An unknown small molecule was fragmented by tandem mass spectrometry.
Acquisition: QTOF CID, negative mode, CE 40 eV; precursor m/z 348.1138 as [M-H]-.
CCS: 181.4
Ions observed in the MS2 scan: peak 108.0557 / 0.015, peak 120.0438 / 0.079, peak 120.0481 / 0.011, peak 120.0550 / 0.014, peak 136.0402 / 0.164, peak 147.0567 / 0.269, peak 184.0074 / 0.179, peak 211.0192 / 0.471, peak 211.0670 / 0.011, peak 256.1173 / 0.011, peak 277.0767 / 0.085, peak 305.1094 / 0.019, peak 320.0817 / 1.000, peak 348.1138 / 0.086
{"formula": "C15H19N5O3S", "smiles": "Cn1c(CNS(=O)(=O)c2ccc(C(N)=O)cc2)nnc1C1CCC1"}
